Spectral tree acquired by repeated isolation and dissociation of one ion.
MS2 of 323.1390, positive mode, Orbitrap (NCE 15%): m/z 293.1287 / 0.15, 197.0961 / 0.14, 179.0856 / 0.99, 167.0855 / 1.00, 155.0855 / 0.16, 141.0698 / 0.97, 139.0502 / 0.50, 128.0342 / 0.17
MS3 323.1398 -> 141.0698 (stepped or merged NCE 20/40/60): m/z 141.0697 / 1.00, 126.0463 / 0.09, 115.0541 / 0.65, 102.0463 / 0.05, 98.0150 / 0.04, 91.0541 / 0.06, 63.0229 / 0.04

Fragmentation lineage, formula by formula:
C19H19N2O3+ -(C8H10N2O3)-> C11H9+
{"adduct": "[M+H]+", "formula": "C19H18N2O3", "smiles": "Cc1nc(C(=O)N2CC(OCc3cccc4ccccc34)C2)co1"}
